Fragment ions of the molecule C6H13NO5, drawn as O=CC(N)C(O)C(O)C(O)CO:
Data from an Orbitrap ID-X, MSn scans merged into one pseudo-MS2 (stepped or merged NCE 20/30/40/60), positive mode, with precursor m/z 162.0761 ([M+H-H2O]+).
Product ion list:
{44.049, 51} C2H6N+, {56.049, 23} C3H6N+,
{60.044, 49} C2H6NO+, {69.033, 14} C4H5O+,
{72.044, 93} C3H6NO+, {84.044, 49} C4H6NO+,
{85.028, 25} C4H5O2+, {96.044, 23} C5H6NO+,
{97.028, 16} C5H5O2+, {126.055, 13} C6H8NO2+,
{144.066, 25} C6H10NO3+, {162.076, 100} C6H12NO4+
